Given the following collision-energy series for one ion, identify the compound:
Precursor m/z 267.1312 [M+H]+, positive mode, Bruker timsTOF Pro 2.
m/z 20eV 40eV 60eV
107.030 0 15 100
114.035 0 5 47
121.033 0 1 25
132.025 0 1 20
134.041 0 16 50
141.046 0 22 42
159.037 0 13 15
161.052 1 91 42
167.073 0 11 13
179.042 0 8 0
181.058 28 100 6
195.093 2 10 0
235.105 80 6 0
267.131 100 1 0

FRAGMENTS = 235.105 C13H13F2N2+; 181.058 C9H7F2N2+; 167.073 C12H9N+
FORMULA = C14H16F2N2O
SMILES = COC1CCN(c2cccc(C(F)F)c2C#N)CC1
